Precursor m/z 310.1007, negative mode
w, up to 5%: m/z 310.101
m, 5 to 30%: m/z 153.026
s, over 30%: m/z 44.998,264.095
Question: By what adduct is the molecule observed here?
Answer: [M+HCOO]-
Question: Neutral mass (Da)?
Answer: 265.1027
Question: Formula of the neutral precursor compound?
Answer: C13H13F2N3O
Question: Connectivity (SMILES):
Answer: O=C(CCn1cnc2cc(F)c(F)cc21)NC1CC1
Question: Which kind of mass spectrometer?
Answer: Orbitrap ID-X
Question: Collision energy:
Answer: 15% (normalized)
